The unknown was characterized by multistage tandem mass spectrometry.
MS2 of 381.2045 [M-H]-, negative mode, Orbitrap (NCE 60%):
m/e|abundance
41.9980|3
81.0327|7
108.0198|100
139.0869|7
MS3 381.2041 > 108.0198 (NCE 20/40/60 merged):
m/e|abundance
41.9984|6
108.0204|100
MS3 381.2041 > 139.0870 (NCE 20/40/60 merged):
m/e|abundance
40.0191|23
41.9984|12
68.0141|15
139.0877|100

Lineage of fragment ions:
C20H25N6O2- -(C16H23N3O)-> C4H2N3O-
C20H25N6O2- -(C13H14N4O)-> C7H11N2O-
1. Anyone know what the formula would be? C20H26N6O2
2. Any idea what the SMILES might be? O=C(Nc1cnn(Cc2ccncc2)c1)C1CCCN(C(=O)N2CCCC2)C1
